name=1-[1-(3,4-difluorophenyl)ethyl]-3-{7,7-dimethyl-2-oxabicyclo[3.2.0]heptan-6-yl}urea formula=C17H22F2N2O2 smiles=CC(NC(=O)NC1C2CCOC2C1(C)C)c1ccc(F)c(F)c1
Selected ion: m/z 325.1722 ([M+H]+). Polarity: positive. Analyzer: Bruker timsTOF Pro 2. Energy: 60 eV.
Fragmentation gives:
75.0230  0.16 [C6H3+], 79.0542  0.12 [C6H7+], 91.0547  0.34 [C7H7+], 101.0391  1.00 [C8H5+], 115.0363  0.21 [C6H5F2+], 121.0453  0.41 [C8H6F+]
139.0353  0.12 [C8H5F2+], 141.0517  0.69 [C8H7F2+]
